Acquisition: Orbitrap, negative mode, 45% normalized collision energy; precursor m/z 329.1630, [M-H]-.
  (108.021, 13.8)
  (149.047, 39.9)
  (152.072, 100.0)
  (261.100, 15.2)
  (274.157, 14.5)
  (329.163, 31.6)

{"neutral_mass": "330.1692", "candidate_formulas": "C16H27ClN2O3 (-2.3 ppm), C16H30Cl2F2 (+3.1 ppm), C17H22N4O3 (+3.3 ppm), C15H24F2N4S (+3.9 ppm); 18 CHNOPSFCl formulas within 5 ppm", "formula": "C17H22N4O3", "precursor_ion": "C17H21N4O3-", "smiles": "CC(C1CC1)n1nccc1NC(=O)c1coc(C2CCOCC2)n1"}
